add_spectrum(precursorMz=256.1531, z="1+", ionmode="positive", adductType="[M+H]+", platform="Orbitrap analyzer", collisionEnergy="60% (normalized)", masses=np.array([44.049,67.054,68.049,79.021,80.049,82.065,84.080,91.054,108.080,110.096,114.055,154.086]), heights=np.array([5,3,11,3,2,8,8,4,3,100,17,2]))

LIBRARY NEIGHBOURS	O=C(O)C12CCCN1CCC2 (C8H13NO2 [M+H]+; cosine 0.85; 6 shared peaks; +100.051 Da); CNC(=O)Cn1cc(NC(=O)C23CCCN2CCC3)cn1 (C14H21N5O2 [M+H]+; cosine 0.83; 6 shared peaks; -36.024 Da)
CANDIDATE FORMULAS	C14H22FNS (+0.5 ppm), C7H22N5O3P (-0.8 ppm), C8H22ClN5O2 (-1.5 ppm), C11H20F3NO2 (+4.7 ppm), C13H21NO4 (-4.8 ppm); 6 CHNOPSFCl formulas within 5 ppm
FORMULA	C13H21NO4
SMILES	C=CCC1(C(=O)O)CCCN1C(=O)OC(C)(C)C
